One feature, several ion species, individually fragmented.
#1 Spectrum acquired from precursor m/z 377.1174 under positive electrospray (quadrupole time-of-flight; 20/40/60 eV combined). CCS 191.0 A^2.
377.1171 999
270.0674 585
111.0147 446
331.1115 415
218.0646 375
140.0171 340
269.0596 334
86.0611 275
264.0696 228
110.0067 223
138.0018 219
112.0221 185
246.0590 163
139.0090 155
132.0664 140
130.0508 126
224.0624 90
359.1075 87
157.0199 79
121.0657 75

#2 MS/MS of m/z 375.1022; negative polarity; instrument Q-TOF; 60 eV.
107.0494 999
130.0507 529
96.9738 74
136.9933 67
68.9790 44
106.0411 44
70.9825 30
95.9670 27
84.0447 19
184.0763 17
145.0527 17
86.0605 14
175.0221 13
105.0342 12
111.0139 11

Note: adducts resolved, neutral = 376.1101 from 377.1174 as [M+H]+, 376.1095 from 375.1022 as [M-H]-.
{"formula": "C18H20N2O5S", "fragments": "from the [M+H]+ precursor, 331.1115 C17H19N2O3S+; 270.0674 C11H14N2O4S+; 218.0646 C12H12NOS+; 140.0171 C6H6NOS+; 111.0147 C5H5NS+", "smiles": "Cc1ccc(OCc2nc(CC(=O)N3CCOCC3C(=O)O)cs2)cc1"}
